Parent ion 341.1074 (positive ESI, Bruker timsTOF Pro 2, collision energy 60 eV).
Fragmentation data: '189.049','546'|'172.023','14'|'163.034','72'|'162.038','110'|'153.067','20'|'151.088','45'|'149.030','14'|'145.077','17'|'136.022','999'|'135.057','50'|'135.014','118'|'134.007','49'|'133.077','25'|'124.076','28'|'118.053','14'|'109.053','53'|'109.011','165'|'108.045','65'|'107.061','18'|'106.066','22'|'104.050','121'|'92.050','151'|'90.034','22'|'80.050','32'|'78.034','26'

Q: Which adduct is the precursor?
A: [M+H]+
Q: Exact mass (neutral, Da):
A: 340.0994
Q: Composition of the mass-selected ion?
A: C17H17N4O2S+
Q: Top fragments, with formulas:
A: 189.049 C10H9N2S+; 163.034 C8H7N2S+; 108.045 C6H6NO+; 104.050 C7H6N+; 92.050 C6H6N+
Q: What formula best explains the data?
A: C17H16N4O2S
Q: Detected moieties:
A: amide, phenol, pyridine, thiazole
Q: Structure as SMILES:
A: Cc1cc(C(=O)NC(C)c2nc(-c3cccnc3)cs2)cc(O)n1
